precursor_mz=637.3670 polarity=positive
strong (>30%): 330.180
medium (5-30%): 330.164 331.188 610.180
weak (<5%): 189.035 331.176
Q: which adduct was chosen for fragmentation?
[2M+Na]+
Monoisotopic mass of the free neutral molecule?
307.1896
Molecular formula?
C16H25N3O3
Which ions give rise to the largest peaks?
330.180 C16H25N3NaO3+
Instrument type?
Bruker timsTOF Pro 2
Which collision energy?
20 eV
